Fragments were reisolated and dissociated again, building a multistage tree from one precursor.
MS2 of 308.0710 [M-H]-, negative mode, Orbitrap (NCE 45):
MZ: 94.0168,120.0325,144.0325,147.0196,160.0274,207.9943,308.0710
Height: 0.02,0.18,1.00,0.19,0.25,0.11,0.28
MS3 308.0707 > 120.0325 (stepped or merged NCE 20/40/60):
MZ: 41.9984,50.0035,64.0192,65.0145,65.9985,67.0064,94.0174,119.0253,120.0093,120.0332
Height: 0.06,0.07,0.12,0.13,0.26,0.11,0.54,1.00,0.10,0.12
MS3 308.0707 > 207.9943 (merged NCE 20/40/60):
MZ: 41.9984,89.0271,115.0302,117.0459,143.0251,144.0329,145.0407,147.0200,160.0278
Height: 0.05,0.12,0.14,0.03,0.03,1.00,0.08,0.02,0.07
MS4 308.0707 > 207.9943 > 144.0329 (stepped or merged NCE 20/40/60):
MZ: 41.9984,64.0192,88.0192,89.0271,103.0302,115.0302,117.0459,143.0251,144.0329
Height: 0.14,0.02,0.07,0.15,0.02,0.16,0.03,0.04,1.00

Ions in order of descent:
C13H14N3O4S- -(C5H10NO)-> C8H4N2O3S- -(O2S)-> C8H4N2O-
Proposed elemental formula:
C13H15N3O4S
Tentative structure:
O=c1cnc2cc(S(=O)(=O)N3CCCC(O)C3)ccc2[nH]1
